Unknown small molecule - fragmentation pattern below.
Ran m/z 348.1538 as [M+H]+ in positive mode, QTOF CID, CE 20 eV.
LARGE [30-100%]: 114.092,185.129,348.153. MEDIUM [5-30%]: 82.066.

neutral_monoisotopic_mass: 347.1457
Ion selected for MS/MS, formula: C15H21F3N3O3+
Assign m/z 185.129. C9H17N2O2+
Candidate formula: C15H20F3N3O3
Calc. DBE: 6
What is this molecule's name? (2S,4S)-4-methoxy-1-methyl-N-(2-{[3-(trifluoromethyl)pyridin-2-yl]oxy}ethyl)pyrrolidine-2-carboxamide
Which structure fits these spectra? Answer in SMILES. COC1CC(C(=O)NCCOc2ncccc2C(F)(F)F)N(C)C1
